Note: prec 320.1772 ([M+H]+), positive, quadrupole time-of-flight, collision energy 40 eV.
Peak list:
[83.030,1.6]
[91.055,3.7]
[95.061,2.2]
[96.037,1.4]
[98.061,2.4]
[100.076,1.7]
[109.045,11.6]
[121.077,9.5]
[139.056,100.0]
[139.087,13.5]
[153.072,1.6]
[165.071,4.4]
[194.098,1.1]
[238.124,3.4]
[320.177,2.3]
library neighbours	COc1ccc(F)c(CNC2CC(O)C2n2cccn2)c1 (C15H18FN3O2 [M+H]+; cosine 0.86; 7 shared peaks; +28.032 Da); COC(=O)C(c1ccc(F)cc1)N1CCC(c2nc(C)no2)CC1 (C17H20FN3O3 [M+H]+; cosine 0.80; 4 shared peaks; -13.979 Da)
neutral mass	319.1696
formula	C17H22FN3O2
precursor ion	C17H23FN3O2+
fragments	238.124 C13H17FNO2+; 165.071 C10H10FO+; 139.056 C8H8FO+; 121.077 C7H9N2+; 109.045 C7H6F+; 91.055 C7H7+
groups	methoxy, tertiary amine, benzene ring, morpholine, pyrazole, aryl fluoride
smiles	COc1cc(F)cc(CN2CCOC(Cn3cc(C)cn3)C2)c1
name	4-[(3-fluoro-5-methoxyphenyl)methyl]-2-[(4-methyl-1H-pyrazol-1-yl)methyl]morpholine
